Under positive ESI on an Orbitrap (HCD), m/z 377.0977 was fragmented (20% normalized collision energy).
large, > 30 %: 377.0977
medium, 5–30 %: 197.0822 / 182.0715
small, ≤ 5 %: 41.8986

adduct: [M+H]+
neutral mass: 376.0906
candidate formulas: C19H13FN6S (-0.6 ppm), C13H21ClN6OS2 (-0.7 ppm), C13H13ClN10O2 (-1.9 ppm), C10H22ClN4O7P (-2.8 ppm), C14H16N8OS2 (+4.2 ppm); 79 CHNOPSFCl formulas within 5 ppm
formula: C19H13FN6S
groups: benzene ring, pyrazole, aryl fluoride
smiles: Cc1c(-c2nn3c(-c4cccc(F)c4)nnc3s2)cnn1-c1ccccc1
